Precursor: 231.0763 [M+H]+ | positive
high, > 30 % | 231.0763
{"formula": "C12H10N2O3", "instrument": "Orbitrap ID-X", "collision_energy": "NCE 20"}
